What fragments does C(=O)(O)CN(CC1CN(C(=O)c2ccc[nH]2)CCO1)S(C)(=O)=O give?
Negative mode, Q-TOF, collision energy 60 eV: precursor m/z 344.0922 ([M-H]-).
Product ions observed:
tall (30-100%) | 78.985 [CH3O2S-] 108.012 [C2H6NO2S-] 110.024 [C5H4NO2-] 173.093 [C7H13N2O3-]
medium (5-30%) | 63.961 [O2S-] 66.034 [C4H4N-] 74.023 [C2H4NO2-] 84.044 [C4H6NO-] 92.988 [CH3NO2S-] 109.041 [C5H5N2O-] 123.056 [C6H7N2O-] 135.056 [C7H7N2O-] 151.051 [C7H7N2O2-] 153.068 [C7H9N2O2-]
short (0-5%) | 93.996 [CH4NO2S-] 149.071 [C8H9N2O-]
Ion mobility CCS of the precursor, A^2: 171.0
